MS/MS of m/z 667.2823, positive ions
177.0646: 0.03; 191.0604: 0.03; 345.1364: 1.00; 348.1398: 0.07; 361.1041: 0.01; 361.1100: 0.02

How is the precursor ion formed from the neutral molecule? [2M+Na]+. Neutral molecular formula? C15H22N4O2S. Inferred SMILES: Cc1nc(C2CCCN2C(=O)NC2C(=O)NCCC2C)cs1. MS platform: Bruker timsTOF Pro 2. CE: 40 eV. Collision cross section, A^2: 245.6.
